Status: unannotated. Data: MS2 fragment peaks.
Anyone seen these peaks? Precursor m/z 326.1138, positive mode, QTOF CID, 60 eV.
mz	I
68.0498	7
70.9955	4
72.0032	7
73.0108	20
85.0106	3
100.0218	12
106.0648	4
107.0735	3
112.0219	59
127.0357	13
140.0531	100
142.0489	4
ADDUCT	[M+H]+
FORMULA	C15H17F2N3OS
GROUPS	urea, benzene ring, thiazole, aryl fluoride
SMILES	CCC(NC(=O)NCc1cc(F)cc(F)c1)c1nc(C)cs1
NAME	1-[(3,5-difluorophenyl)methyl]-3-[1-(4-methyl-1,3-thiazol-2-yl)propyl]urea
